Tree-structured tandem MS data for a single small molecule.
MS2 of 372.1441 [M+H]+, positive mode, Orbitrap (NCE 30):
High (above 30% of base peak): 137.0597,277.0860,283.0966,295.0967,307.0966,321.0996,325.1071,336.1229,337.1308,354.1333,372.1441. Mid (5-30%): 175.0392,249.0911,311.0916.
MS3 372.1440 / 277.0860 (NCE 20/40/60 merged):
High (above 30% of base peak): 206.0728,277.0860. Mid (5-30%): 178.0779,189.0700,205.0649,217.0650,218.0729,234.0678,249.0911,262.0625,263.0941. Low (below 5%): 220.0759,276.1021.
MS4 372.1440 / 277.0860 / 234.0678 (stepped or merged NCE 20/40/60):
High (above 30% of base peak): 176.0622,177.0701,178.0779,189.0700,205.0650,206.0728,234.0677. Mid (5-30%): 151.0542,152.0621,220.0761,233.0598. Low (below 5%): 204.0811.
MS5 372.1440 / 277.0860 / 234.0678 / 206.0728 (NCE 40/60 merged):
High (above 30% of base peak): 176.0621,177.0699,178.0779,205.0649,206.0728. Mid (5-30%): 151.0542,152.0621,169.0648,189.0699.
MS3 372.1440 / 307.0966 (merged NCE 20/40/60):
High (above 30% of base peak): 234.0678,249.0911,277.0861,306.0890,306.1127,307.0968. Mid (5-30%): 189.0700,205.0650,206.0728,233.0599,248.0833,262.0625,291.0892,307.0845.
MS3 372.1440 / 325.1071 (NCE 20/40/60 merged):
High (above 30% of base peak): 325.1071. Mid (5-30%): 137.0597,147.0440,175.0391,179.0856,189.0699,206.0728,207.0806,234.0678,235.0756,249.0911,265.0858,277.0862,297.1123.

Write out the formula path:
C20H22NO6+, minus C2H9NO3 gives C18H13O3+, minus C2H3O gives C16H10O2+, minus CO gives C15H10O+
C20H22NO6+, minus CH7NO2 gives C19H15O4+
C20H22NO6+, minus CH5NO gives C19H17O5+
{"formula": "C20H21NO6", "class": "Tetrahydroisoquinolines", "np_class": "Alkaloids; Tyrosine alkaloids; Isoquinoline alkaloids", "smiles": "COc1cc2c(cc1O)C1(Cc3ccc4c(c3C1O)OCO4)[N+](C)([O-])CC2", "name": "Fumaritine N-oxide", "main_family": "Papaveraceae"}
